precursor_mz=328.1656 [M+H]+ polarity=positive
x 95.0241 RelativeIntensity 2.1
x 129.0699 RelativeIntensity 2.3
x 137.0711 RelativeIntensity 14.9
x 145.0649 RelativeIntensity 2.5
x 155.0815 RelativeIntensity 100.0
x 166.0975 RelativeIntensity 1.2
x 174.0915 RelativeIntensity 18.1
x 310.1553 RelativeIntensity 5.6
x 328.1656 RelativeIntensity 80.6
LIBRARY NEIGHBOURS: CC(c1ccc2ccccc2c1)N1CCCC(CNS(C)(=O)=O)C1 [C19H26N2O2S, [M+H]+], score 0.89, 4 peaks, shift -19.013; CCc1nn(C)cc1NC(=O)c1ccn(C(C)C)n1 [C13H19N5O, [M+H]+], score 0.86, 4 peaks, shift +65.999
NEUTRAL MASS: 327.1583
FORMULA: C18H21N3O3
FRAGMENTS: 310.1553 C18H20N3O2+, 174.0915 C11H12NO+, 137.0711 C7H9N2O+
GROUPS: carboxylic acid; amide; benzene ring; pyrrolidine; pyrazole
SMILES: CC(C)n1ccc(C(=O)N2CC(C(=O)O)C(c3ccccc3)C2)n1
INSTRUMENT: Orbitrap ID-X
COLLISION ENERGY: 20% (normalized)
